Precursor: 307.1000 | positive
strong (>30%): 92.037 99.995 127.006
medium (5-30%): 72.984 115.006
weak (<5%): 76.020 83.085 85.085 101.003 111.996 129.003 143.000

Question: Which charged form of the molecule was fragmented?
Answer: [M+H]+
Question: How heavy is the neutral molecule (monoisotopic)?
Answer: 306.0917
Question: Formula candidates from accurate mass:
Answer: C11H19ClN4O2S (+3.3 ppm), C9H15FN6O3S (+5.5 ppm), C8H19FN2O7S (+9.9 ppm); 55 CHNOPSFCl formulas within 10 ppm
Question: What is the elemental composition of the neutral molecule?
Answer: C11H19ClN4O2S
Question: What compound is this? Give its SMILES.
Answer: C(C)(CN)(NS(=O)(=O)c1cc(Cl)cnc1N)C(C)C
Question: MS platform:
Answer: Bruker timsTOF Pro 2
Question: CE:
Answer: 60 eV
Question: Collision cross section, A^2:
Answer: 170.1
